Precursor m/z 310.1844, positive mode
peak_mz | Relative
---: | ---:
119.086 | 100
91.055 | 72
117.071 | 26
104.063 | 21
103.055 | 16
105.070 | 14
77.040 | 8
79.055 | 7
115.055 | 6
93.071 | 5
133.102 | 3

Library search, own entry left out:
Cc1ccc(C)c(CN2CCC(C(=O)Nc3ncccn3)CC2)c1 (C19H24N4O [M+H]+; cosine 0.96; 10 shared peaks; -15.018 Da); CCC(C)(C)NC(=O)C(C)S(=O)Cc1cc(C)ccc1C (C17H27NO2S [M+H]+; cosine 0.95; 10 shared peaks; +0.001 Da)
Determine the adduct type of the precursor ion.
[M+H]+
Formula:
C17H27NO2S
Structure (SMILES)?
CCc1ccc(C(C)(C)CNC2CCCS(=O)(=O)C2)cc1
Which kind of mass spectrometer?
Bruker timsTOF Pro 2
CE:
60 eV
